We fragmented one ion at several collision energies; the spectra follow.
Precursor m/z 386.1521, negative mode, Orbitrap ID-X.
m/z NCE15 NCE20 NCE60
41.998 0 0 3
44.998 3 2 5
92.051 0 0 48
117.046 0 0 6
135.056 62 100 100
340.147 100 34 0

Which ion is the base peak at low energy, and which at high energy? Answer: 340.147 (C19H19FN3O2-) and 135.056 (C7H7N2O-), respectively.
- What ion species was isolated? [M+HCOO]-
- Product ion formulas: 340.147 C19H19FN3O2-; 135.056 C7H7N2O-; 92.051 C6H6N-
- Which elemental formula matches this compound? C19H20FN3O2
- Structure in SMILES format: C(=O)(Nc1ccc(C(N)=O)cc1)N1CCCC1Cc1ccc(F)cc1
